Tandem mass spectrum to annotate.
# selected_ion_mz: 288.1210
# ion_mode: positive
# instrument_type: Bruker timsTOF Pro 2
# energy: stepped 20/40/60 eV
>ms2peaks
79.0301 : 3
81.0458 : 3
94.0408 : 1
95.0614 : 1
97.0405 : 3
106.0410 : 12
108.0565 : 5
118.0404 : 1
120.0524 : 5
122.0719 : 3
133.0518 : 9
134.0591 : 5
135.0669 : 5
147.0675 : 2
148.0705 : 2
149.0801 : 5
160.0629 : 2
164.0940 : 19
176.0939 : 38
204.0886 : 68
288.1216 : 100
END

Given [M+H]+, one obtains M = 288.1210 - 1.0073 = 287.1137 Da.
Formula: C12H13N7O2, +2.3 ppm, RDBE 10 (one of 32 candidates at 10 ppm).
What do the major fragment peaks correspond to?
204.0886 C9H10N5O+, loss of C3H4N2O
176.0939 C8H10N5+, loss of C4H4N2O2
164.0940 C7H10N5+, loss of C5H4N2O2
135.0669 C6H7N4+, loss of C6H7N3O2
133.0518 C6H5N4+, loss of C6H9N3O2
79.0301 C4H3N2+, loss of C8H11N5O2
Annotated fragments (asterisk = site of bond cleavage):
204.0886 *C(=O)Cn1cnc2c(N(C)C)ncnc21
176.0939 *Cn1cnc2c(N(C)C)ncnc21
164.0940 *n1cnc2c(N(C)C)ncnc21
135.0669 *Cn1cnc2c(*)ncnc21
Taken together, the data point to CN(C)c1ncnc2c1ncn2CC(=O)Nc1ccon1 (C12H13N7O2).
